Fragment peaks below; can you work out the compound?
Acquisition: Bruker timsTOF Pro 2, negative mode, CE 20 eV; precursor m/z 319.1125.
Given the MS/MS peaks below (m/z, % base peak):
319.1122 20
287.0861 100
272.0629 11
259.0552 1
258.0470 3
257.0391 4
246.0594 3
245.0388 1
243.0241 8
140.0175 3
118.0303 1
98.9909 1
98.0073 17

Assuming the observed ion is [M-H]-, M is 319.1125 + 1.0073 = 320.1198 Da.
Mass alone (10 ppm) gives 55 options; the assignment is C16H20N2O3S, error +1.0 ppm, RDBE 8.
Main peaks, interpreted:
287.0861 C15H15N2O2S-, loss of methanol (CH4O)
272.0629 C14H12N2O2S-, loss of C2H7O
257.0391 C13H9N2O2S-, loss of C3H10O
243.0241 C12H7N2O2S-, loss of C4H12O
140.0175 C6H6NOS-, loss of C10H13NO2
98.0073 C4H4NS-, loss of C12H15NO3
Likely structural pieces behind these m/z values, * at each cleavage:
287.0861 *CC(NC(=O)c1csnc1C)c1ccc(OCC)cc1
243.0241 *Oc1ccc(C(*)NC(=O)c2csnc2C)cc1
98.0073 *c1csnc1C
In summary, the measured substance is O(C)CC(NC(=O)c1csnc1C)c1ccc(OCC)cc1, of composition C16H20N2O3S.
